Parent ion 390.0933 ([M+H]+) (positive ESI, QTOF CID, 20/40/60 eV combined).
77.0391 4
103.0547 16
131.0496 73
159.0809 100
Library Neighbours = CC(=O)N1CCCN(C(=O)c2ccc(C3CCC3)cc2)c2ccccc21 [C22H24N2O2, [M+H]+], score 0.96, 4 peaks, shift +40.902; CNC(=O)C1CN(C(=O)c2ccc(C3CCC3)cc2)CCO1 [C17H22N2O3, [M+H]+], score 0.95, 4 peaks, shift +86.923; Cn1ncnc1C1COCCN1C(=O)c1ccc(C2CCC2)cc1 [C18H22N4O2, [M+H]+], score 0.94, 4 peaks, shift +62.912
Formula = C20H20ClNO3S
Precursor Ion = C20H21ClNO3S+
Diagnostic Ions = 77.0391 = phenyl
Smiles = CN(C(=O)c1ccc(C2CCC2)cc1)C1CS(=O)(=O)c2ccc(Cl)cc21
Name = N-(5-chloro-1,1-dioxo-2,3-dihydro-1lambda6-benzothiophen-3-yl)-4-cyclobutyl-N-methylbenzamide
